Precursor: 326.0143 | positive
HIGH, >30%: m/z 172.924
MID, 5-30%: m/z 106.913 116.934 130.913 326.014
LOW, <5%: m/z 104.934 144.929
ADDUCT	[M+H]+
NEUTRAL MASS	325.0062
FORMULA	C12H12BrN3O3
SMILES	n1oc(C2CCN(C(=O)c3ccoc3Br)C2)nc1C
INSTRUMENT	Bruker timsTOF Pro 2
COLLISION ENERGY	20/40/60 eV combined
CCS	159.4
